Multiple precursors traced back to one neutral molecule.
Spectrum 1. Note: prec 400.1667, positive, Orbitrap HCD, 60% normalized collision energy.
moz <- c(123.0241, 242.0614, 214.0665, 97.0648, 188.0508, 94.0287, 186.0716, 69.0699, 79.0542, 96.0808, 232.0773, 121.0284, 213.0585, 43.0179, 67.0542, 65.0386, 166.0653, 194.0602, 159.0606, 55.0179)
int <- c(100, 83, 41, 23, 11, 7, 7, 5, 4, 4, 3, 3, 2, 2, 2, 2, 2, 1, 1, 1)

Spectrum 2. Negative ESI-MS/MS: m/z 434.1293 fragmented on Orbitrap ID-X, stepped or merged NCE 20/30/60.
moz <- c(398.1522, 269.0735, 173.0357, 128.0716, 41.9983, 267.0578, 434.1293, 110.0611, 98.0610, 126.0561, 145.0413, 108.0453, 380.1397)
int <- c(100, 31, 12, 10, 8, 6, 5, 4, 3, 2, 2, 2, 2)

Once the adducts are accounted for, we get 399.1594 from 400.1667 as [M+H]+; 399.1599 from 434.1293 as [M+Cl]-.
- What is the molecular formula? C21H22FN3O4
- Exercise: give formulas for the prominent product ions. from the [M+H]+ precursor, 242.0614 C14H9FNO2+; 214.0665 C13H9FNO+; 123.0241 C7H4FO+; 97.0648 C6H9O+; 94.0287 C5H4NO+
- Identify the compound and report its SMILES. NC(=O)C1(CNC(=O)c2cccc(NC(=O)c3ccc(F)cc3)c2)CCOCC1
